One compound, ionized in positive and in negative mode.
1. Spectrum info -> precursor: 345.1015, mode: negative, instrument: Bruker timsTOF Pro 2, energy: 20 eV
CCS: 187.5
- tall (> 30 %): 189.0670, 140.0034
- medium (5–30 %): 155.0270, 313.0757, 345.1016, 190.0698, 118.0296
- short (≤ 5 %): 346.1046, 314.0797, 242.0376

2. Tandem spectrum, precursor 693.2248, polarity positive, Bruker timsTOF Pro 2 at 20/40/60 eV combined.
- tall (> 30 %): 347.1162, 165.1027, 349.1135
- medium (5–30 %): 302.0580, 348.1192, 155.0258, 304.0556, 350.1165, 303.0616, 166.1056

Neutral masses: 346.1088 from 345.1015 as [M-H]-, 346.1088 from 693.2248 as [2M+H]+.
1. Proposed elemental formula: C18H19ClN2O3
2. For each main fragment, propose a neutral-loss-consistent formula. from the [M-H]- precursor, 313.0757 C17H14ClN2O2-, 189.0670 C10H9N2O2-, 155.0270 C8H8ClO-, 140.0034 C7H5ClO-, 118.0296 C7H4NO-
3. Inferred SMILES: CCNC(=O)c1cccc(NC(=O)Cc2cc(Cl)ccc2OC)c1
